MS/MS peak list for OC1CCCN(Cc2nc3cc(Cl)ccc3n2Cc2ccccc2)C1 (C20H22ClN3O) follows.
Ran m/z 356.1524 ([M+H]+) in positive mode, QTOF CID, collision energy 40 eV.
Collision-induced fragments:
255.067 14 C15H12ClN2+
253.053 3 C15H10ClN2+
243.069 4 C14H12ClN2+
114.092 100 C6H12NO+
96.082 3 C6H10N+
91.055 17 C7H7+
84.081 4 C5H10N+
